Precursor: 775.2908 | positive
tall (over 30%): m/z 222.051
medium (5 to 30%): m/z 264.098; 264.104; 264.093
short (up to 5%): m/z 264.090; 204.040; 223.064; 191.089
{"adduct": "[2M+H]+", "formula": "C19H21N3O6", "smiles": "COc1cc(C2C(C(=O)OC(C)C)=C(C)Nc3[nH]c(=O)[nH]c(=O)c32)ccc1O", "instrument": "Bruker timsTOF Pro 2", "collision_energy": "60 eV"}
